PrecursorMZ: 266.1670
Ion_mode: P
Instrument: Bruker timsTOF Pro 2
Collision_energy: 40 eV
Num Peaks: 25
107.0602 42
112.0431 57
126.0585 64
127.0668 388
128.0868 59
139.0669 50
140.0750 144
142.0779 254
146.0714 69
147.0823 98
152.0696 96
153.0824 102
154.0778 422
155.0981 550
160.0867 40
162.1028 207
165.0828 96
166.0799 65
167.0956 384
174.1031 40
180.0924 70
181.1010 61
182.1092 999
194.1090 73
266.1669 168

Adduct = [M+H]+
Neutral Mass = 265.1590
Precursor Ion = C14H21FN3O+
Formula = C14H20FN3O
Groups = pyrimidine; aryl fluoride
Smiles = CCc1ncnc(N(CC2CCOC2)C2CC2)c1F
